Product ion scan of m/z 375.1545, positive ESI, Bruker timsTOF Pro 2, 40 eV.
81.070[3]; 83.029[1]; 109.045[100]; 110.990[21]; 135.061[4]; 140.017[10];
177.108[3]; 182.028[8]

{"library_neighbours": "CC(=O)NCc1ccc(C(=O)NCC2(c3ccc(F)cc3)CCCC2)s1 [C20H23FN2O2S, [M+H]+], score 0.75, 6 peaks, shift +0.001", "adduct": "[M+H]+", "neutral_mass": "374.1464", "candidate_formulas": "C17H24F2N2O3S (-0.9 ppm), C12H25ClF2N6OS (+1.4 ppm), C20H23FN2O2S (+2.1 ppm), C17H27O7P (-5.9 ppm); 106 CHNOPSFCl formulas within 10 ppm", "formula": "C20H23FN2O2S", "fragments": "182.028 C8H8NO2S+, 177.108 C12H14F+, 135.061 C9H8F+, 110.990 C5H3OS+, 109.045 C7H6F+", "diagnostic_ions": "109.045 = fluorobenzyl", "groups": "amide, benzene ring, thiophene, aryl fluoride", "smiles": "O=C(CCNC(=O)c1cccs1)NC(c1ccc(F)cc1)C1CCCC1"}
